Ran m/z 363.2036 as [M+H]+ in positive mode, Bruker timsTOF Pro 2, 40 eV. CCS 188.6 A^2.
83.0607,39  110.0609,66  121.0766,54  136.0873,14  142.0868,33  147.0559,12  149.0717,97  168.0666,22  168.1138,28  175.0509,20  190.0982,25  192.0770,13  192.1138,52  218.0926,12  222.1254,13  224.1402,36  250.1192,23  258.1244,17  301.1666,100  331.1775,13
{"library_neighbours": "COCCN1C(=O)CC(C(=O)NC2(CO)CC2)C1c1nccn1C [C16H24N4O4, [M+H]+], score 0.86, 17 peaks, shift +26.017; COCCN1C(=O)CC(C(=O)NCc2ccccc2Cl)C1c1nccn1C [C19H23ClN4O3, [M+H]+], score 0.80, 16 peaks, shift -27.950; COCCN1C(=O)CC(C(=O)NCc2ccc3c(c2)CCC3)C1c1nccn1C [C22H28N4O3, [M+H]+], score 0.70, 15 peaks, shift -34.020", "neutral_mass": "362.1954", "formula": "C18H26N4O4", "smiles": "COCCN1C(=O)CC(C(=O)NCC2=CCCOC2)C1c1nccn1C"}
